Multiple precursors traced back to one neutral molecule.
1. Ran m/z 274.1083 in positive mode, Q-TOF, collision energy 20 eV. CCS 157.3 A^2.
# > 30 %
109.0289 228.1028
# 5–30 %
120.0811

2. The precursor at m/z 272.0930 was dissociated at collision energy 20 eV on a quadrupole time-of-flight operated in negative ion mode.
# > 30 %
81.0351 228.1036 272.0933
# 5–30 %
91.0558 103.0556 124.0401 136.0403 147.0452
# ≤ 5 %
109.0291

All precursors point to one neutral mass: 273.1010 from 274.1083 as [M+H]+; 273.1003 from 272.0930 as [M-H]-.
Q: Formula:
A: C15H15NO4
Q: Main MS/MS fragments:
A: from the [M+H]+ precursor, 228.1028 C14H14NO2+; 120.0811 C8H10N+; 109.0289 C6H5O2+
Q: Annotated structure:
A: N(C(=O)c1ccc(C)o1)C(Cc1ccccc1)C(=O)O
